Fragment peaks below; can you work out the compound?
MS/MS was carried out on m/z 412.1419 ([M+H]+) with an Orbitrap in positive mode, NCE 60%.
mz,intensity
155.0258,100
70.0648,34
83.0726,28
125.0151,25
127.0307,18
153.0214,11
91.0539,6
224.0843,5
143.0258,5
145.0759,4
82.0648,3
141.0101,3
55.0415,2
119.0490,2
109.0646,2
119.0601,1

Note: [M+H]+ assumed; M = 412.1419 - 1.0073 = 411.1346 Da.
Elemental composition C22H22ClN3O3 (-0.8 ppm, RDBE 13), picked from 78 formulas within 5 ppm.
What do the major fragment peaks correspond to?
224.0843 C12H15ClNO+, loss of C10H8N2O2
155.0258 C8H8ClO+, loss of C14H15N3O2
127.0307 C7H8Cl+, loss of C15H15N3O3
125.0151 C7H6Cl+, loss of C15H17N3O3; chlorobenzyl
91.0539 C7H7+, loss of C15H16ClN3O3
83.0726 C5H9N+, loss of C17H14ClN2O3
70.0648 C4H8N+, loss of C18H15ClN2O3; pyrrolinium (proline/pyrrolidine immonium)
Putative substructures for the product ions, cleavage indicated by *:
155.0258 *COc1ccc(Cl)cc1C
127.0307 *c1ccc(Cl)cc1C
125.0151 *c1ccc(Cl)cc1C
91.0539 *c1cccc(C)c1
The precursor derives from 2-(4-CHLORO-2-METHYLPHENOXY)-1-{2-[3-(3-METHYLPHENYL)-1,2,4-OXADIAZOL-5-YL]PYRROLIDIN-1-YL}ETHAN-1-ONE (C22H22ClN3O3), SMILES Cc1cccc(-c2noc(C3CCCN3C(=O)COc3ccc(Cl)cc3C)n2)c1.
